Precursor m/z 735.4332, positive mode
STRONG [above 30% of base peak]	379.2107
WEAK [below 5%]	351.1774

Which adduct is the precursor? [2M+Na]+
Monoisotopic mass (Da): 356.2212
Which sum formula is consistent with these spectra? C20H28N4O2
Fragmentation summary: 379.2107 C20H28N4NaO2+
MS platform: Bruker timsTOF Pro 2
Energy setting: 60 eV
Collision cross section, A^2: 285.7
